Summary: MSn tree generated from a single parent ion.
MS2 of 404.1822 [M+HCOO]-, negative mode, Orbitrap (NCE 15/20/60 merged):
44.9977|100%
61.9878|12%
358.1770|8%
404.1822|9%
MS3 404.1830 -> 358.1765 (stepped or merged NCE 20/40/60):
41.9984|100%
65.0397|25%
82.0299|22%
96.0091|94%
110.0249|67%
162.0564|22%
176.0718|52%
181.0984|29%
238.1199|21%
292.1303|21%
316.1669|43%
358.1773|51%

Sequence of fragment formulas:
C20H26N3O6- -(CH2O2)-> C19H24N3O4-
Assigned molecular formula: C19H25N3O4. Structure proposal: CC(=O)NC1CCC(NC(=O)CN2C(=O)C3C4C=CC(C4)C3C2=O)CC1.
